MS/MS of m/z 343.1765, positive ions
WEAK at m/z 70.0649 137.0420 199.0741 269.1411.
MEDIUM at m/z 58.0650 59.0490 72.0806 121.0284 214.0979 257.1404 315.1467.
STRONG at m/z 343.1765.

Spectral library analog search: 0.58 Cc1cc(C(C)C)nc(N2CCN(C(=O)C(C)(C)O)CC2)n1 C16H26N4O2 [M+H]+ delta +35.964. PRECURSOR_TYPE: [M+H]+. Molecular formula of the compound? C18H22N4O3. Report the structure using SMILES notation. CCOCC(=O)N1CCN(c2cc(=O)[nH]nc2-c2ccccc2)CC1. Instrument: Orbitrap ID-X. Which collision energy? stepped or merged NCE 20/45/60.
